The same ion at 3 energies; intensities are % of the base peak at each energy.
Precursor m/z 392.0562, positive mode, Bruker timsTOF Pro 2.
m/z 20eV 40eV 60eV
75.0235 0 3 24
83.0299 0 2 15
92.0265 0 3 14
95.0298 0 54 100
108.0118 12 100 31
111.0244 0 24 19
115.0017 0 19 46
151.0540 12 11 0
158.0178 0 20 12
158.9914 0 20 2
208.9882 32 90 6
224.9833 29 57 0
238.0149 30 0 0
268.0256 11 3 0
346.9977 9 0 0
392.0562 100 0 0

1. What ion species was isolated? [M+H]+
2. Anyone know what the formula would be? C11H16F3N3O5S2
3. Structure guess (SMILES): CN(C)S(=O)(=O)NCCNS(=O)(=O)c1ccccc1OC(F)(F)F
